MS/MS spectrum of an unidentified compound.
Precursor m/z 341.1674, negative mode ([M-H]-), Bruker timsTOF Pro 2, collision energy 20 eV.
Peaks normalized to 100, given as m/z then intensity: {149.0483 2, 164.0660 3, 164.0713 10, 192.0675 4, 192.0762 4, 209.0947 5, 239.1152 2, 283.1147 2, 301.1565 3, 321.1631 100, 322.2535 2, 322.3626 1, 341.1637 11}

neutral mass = 342.1755
precursor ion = C17H23F2N2O3-
fragments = 321.1631 C17H22FN2O3-, 209.0947 C10H13N2O3-, 164.0713 C9H10NO2-
neutral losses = FH (hydrogen fluoride) to 321.1631
formula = C17H24F2N2O3
rdbe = 6
groups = methoxy; urea; benzene ring
name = 1-[(4,4-difluorocyclohexyl)methyl]-3-[(3,4-dimethoxyphenyl)methyl]urea
smiles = COc1ccc(CNC(=O)NCC2CCC(F)(F)CC2)cc1OC
